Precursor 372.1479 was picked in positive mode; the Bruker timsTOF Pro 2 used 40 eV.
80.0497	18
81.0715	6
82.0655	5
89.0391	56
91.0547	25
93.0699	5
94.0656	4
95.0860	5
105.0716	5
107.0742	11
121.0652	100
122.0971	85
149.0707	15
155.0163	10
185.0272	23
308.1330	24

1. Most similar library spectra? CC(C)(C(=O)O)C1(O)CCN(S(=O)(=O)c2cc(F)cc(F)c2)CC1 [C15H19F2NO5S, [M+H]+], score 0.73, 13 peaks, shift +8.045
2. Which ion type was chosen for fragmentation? [M+H]+
3. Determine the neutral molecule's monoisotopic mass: 371.1403
4. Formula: C17H25NO6S
5. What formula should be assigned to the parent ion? C17H26NO6S+
6. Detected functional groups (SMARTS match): carboxylic acid, alcohol, methoxy, sulfonamide, benzene ring, piperidine
7. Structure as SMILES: COCc1cccc(S(=O)(=O)N2CCC(O)(C(C)(C)C(=O)O)CC2)c1
